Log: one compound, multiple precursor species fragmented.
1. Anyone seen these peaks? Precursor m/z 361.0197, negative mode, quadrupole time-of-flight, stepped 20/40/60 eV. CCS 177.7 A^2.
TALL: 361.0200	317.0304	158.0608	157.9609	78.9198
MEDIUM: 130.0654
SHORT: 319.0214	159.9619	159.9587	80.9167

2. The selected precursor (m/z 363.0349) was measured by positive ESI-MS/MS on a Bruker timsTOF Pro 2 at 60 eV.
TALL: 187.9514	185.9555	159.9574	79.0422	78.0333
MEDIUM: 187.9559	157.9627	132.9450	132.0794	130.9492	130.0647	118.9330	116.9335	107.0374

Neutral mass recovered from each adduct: 362.0270 from 361.0197 as [M-H]-, 362.0276 from 363.0349 as [M+H]+.
formula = C16H15BrN2O3
fragments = from the [M+H]+ precursor, 185.9555 C6H5BrNO+, 132.0794 C9H10N+, 130.0647 C9H8N+, 79.0422 C5H5N+, 78.0333 C5H4N+
smiles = Cn1cc(Br)cc1C(=O)N1Cc2ccccc2CC1C(=O)O
